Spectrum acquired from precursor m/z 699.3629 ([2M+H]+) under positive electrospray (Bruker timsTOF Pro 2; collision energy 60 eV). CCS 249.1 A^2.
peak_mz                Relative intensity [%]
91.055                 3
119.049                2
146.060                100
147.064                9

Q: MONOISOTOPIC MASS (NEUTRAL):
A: 349.1790
Q: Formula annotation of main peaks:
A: 146.060 C9H8NO+
Q: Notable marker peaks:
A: 91.055 = benzyl/tropylium
Q: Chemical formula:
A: C21H23N3O2
Q: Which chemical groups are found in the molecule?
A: amide; methoxy; secondary amine; nitrile; benzene ring; pyrrolidine
Q: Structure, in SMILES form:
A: COc1ccc(CNC2CCN(C(=O)Cc3ccccc3)C2)cc1C#N
